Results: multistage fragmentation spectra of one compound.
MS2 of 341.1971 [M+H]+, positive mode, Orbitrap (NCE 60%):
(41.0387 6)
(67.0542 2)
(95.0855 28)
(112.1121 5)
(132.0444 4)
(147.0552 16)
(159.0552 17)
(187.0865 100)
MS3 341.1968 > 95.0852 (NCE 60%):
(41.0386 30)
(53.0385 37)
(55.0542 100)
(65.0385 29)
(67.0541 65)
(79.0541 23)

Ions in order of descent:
C19H25N4O2+ -(C12H14N4O2)-> C7H11+
Formula: C19H24N4O2
Smiles: CC(Cn1ncc2ccccc2c1=O)NC(=O)NC1CC2CCC1C2
